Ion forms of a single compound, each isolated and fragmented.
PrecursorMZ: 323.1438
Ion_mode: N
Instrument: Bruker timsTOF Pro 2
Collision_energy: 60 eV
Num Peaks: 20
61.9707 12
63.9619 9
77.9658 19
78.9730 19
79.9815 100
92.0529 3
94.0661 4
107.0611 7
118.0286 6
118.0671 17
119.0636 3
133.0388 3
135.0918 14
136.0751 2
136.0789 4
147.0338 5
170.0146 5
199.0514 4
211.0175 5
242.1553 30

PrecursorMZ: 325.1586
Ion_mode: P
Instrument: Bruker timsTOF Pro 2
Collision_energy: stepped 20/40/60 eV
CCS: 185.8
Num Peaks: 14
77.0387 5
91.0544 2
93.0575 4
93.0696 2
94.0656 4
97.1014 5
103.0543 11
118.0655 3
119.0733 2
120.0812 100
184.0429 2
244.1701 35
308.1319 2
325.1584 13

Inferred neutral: 324.1511 from 323.1438 as [M-H]-; 324.1513 from 325.1586 as [M+H]+
formula: C16H24N2O3S
fragments: from the [M-H]- precursor, 79.9815 H2NO2S-; 78.9730 HNO2S-; 77.9658 NO2S-; 63.9619 O2S-; 61.9707 NOS-
smiles: CCc1ccc(NC(=O)CC2CCCCC2)cc1S(N)(=O)=O
